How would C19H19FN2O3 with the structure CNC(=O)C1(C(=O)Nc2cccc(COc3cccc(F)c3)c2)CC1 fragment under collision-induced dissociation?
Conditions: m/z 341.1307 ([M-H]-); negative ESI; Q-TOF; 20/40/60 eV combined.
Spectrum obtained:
strong (>30%): 111.0257 [C6H4FO-] 216.0832 [C13H11FNO-] 341.1313 [C19H18FN2O3-]
medium (5-30%): 105.0590 [C7H7N-] 188.0721 [C11H10NO2-] 230.1063 [C13H14N2O2-] 242.0624 [C14H9FNO2-] 284.1100 [C17H15FNO2-]
weak (<5%): 91.0196 160.0759 [C10H10NO-] 173.0844 [C11H11NO-] 196.0768 [C13H10NO-]
Collision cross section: 190.0
